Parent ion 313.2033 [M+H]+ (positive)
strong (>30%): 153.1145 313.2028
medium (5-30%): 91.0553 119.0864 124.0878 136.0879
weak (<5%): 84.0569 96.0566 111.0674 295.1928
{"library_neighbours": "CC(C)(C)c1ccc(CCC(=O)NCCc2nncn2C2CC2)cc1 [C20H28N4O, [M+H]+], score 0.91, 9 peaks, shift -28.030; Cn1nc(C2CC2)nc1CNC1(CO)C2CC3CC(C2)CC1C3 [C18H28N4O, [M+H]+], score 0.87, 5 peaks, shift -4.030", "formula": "C18H24N4O", "fragments": "153.1145 C7H13N4+; 136.0879 C7H10N3+; 124.0878 C6H10N3+", "smiles": "CC(C)(CC(=O)NCCc1nncn1C1CC1)c1ccccc1", "instrument": "Bruker timsTOF Pro 2", "collision_energy": "20/40/60 eV combined"}
